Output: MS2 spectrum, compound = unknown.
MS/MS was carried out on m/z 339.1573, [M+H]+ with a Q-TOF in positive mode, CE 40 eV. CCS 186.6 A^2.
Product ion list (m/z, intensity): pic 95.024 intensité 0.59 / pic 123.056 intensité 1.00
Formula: C17H18N6O2
Smiles: c1(NC(=O)c2cnn(CC)c2)cc(C(N)=O)ccc1-n1cc(C)cn1
Name: N-[5-carbamoyl-2-(4-methyl-1H-pyrazol-1-yl)phenyl]-1-ethyl-1H-pyrazole-4-carboxamide
